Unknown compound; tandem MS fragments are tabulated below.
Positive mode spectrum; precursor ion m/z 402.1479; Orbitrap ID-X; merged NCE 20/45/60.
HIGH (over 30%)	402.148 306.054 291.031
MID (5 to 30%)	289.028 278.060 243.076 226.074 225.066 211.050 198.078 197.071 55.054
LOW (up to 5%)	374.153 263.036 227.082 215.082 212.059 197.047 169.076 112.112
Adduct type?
[M+H]+
Any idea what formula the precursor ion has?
C20H24N3O4S+
Main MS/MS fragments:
306.054 C13H12N3O4S+; 291.031 C12H9N3O4S+; 278.060 C12H12N3O3S+; 225.066 C13H9N2O2+; 197.071 C12H9N2O+
What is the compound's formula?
C20H23N3O4S
Putative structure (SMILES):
CN1C(=O)c2cc(S(=O)(=O)NC3CCCCCC3)ccc2Oc2cccnc21
